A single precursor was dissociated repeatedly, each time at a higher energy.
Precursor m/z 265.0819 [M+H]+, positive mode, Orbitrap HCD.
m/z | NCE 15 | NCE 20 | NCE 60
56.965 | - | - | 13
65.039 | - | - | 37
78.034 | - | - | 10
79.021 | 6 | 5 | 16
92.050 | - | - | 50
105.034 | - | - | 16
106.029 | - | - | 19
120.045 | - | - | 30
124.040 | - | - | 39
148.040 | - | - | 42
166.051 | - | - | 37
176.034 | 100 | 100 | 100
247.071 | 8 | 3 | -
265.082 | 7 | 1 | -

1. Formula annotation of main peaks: 176.034 C9H6NO3+, 148.040 C8H6NO2+, 120.045 C7H6NO+, 106.029 C6H4NO+, 105.034 C7H5O+, 92.050 C6H6N+, 65.039 C5H5+
2. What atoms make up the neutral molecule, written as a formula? C12H12N2O5
3. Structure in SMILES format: C(CC(=O)O)NC(=O)c1ccc2c(c1)OCC(=O)N2
